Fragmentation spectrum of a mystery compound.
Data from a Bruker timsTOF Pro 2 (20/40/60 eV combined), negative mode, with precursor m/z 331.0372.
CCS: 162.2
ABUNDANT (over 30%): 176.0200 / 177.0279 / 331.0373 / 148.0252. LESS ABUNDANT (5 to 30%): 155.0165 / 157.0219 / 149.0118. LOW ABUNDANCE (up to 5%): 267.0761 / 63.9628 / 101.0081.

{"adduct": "[M-H]-", "fragments": "177.0279 C6H4F3N2O-, 157.0219 C6H3F2N2O-, 155.0165 C7H7O2S-, 63.9628 O2S-", "formula": "C13H11F3N2O3S", "rdbe": "8", "name": "N-[2-oxo-5-(trifluoromethyl)-1,2-dihydropyridin-3-yl]-1-phenylmethanesulfonamide", "smiles": "O=c1[nH]cc(C(F)(F)F)cc1NS(=O)(=O)Cc1ccccc1"}
